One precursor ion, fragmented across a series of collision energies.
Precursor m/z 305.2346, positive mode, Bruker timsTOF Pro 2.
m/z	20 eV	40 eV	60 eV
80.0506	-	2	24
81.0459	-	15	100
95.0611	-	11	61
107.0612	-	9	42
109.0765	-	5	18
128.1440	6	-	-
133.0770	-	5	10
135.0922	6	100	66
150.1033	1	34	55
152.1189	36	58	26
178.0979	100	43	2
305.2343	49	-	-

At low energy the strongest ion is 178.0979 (C9H12N3O+), but at high energy 81.0459 (C4H5N2+) outgrows it.
1. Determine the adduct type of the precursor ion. [M+H]+
2. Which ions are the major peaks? 178.0979 C9H12N3O+, 152.1189 C8H14N3+, 150.1033 C8H12N3+, 135.0922 C8H11N2+, 133.0770 C8H9N2+, 109.0765 C6H9N2+, 107.0612 C6H7N2+, 95.0611 C5H7N2+
3. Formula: C17H28N4O
4. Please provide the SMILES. CC1CCCCC1CNC(=O)N1CCC(c2ccn[nH]2)CC1
